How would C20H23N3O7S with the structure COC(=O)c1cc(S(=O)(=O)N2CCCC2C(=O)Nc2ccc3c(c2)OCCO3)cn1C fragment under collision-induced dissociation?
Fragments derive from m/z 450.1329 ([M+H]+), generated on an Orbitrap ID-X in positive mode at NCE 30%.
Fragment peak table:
70.0649:25 202.0166:94 271.0744:100
